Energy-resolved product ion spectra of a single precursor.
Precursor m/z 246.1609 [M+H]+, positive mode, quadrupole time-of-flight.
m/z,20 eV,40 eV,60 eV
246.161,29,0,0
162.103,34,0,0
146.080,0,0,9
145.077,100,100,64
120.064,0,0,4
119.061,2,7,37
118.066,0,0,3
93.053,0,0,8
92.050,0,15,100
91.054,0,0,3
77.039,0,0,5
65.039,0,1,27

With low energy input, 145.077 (C9H9N2+) is the prominent product ion; with high energy input, 92.050 (C6H6N+) is.
Fragments	162.103 C9H12N3+; 145.077 C9H9N2+; 119.061 C7H7N2+; 92.050 C6H6N+; 65.039 C5H5+
Formula	C14H19N3O
Smiles	CCCCC(=O)NC(C)c1nc2ccccc2[nH]1
